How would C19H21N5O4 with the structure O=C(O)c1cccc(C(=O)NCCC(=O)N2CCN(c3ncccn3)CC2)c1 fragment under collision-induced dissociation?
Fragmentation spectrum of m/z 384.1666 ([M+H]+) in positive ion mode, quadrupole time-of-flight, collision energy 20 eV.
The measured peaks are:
strong (>30%): 165.114 220.061 384.167
medium (5-30%): 122.072 149.024 178.050 219.125
